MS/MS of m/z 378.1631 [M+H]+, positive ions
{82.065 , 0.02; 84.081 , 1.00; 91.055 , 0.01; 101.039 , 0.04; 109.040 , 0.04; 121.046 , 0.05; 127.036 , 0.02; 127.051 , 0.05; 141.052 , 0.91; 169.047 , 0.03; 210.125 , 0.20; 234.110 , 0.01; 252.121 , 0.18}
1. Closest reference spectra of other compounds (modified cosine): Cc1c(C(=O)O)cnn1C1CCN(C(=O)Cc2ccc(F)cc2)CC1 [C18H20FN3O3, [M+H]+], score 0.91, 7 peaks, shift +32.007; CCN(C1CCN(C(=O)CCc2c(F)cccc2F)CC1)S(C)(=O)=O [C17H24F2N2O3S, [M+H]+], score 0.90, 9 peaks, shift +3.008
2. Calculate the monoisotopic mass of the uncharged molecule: 377.1551
3. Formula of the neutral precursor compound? C19H21F2N3O3
4. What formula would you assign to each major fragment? 252.121 C14H16F2NO+; 169.047 C9H7F2O+; 141.052 C8H7F2+; 109.040 C5H5N2O+; 84.081 C5H10N+
5. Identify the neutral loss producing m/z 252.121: C5H6N2O2
6. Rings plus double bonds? 10
7. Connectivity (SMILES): Cc1c(C(=O)O)cnn1C1CCN(C(=O)CCc2cccc(F)c2F)CC1
8. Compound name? 1-{1-[3-(2,3-difluorophenyl)propanoyl]piperidin-4-yl}-5-methyl-1H-pyrazole-4-carboxylic acid
9. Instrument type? Bruker timsTOF Pro 2
10. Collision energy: 40 eV
11. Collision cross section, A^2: 179.2
